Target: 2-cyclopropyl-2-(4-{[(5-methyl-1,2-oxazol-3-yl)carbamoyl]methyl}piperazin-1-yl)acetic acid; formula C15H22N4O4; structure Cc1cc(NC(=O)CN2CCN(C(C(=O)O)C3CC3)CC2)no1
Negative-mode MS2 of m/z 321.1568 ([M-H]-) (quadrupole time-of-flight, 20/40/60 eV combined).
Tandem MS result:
strong (>30%): 277.1670 [C14H21N4O2-] 180.0775 [C8H10N3O2-] 97.0395 [C4H5N2O-]
medium (5-30%): 321.1571 [C15H21N4O4-] 223.1210 [C10H15N4O2-] 195.1138 [C10H15N2O2-] 182.0935 [C8H12N3O2-] 167.0831 [C8H11N2O2-] 154.0622 [C6H8N3O2-] 96.0316
weak (<5%): 222.1265 [C11H16N3O2-] 182.0884 164.0466 [C7H6N3O2-]
